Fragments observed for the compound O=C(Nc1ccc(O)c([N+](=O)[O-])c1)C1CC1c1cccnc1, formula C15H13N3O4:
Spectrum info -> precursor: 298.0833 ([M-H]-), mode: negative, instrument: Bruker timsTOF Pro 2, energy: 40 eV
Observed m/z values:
m/e	abundance	label
94.029	284	C5H4NO-
106.029	193	C6H4NO-
122.025	608	C6H4NO2-
123.033	442	C6H5NO2-
150.020	1000	C7H4NO3-
152.023	975
163.015	765	C7H3N2O3-
176.034	249	C9H6NO3-
CCS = 180.5
